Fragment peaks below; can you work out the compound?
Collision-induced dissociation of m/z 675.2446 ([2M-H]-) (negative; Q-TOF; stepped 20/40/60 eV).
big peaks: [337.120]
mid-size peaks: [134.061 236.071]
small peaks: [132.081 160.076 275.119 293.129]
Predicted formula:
C19H18N2O4
Structure, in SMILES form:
CN(C(=O)c1cccc(C(=O)O)c1)C1CCN(c2ccccc2)C1=O
